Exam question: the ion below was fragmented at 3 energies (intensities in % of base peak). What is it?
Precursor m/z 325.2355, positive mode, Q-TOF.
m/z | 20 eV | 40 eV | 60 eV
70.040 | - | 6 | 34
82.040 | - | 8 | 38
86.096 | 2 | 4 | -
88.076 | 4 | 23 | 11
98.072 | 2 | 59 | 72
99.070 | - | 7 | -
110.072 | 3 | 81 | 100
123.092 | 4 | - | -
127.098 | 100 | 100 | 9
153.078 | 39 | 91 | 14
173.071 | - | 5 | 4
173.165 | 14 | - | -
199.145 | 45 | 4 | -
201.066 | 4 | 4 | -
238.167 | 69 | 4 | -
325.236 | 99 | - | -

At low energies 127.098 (C5H11N4+) dominates the spectrum; 110.072 (C5H8N3+) does so at high energies.
- So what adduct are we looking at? [M+H]+
- Fragmentation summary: 238.167 C11H20N5O+; 199.145 C10H19N2O2+; 173.165 C9H21N2O+; 153.078 C6H9N4O+; 127.098 C5H11N4+; 110.072 C5H8N3+; 98.072 C4H8N3+; 88.076 C4H10NO+
- Identify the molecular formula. C15H28N6O2
- SMILES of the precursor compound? CCn1cnnc1CNC(=O)NCC(C)(CC)N1CCOCC1
